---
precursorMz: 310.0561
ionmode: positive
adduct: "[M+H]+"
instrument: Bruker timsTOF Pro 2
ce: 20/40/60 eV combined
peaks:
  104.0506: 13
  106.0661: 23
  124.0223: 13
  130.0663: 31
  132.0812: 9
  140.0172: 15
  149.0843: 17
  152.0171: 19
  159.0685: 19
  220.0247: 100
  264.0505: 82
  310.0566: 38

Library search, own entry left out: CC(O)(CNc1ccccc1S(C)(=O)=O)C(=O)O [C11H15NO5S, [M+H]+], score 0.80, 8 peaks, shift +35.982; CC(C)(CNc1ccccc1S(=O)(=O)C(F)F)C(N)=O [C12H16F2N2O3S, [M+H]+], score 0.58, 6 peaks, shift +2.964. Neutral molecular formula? C11H13F2NO5S. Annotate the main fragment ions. 264.0505 C10H12F2NO3S+; 132.0812 C9H10N+. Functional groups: carboxylic acid, sulfone, alcohol, aniline nitrogen, benzene ring. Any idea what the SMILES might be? FC(F)S(=O)(=O)c1ccccc1NCC(C)(O)C(=O)O.
